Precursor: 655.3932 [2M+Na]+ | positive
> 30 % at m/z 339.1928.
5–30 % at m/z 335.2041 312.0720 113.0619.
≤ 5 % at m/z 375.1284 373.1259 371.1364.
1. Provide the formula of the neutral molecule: C16H24N6O
2. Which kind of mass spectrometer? Bruker timsTOF Pro 2
3. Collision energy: 20/40/60 eV combined
